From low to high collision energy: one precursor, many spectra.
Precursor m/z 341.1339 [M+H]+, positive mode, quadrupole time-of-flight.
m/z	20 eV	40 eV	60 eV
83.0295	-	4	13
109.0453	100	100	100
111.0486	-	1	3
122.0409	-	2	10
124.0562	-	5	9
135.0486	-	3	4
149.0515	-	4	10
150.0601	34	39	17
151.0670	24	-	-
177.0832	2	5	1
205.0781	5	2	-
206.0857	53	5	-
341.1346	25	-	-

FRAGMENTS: 151.0670 C8H8FN2+; 109.0453 C7H6F+
FORMULA: C16H21FN2O3S
SMILES: CC(C)CCS(=O)(=O)C(C)c1nc(Cc2ccc(F)cc2)no1
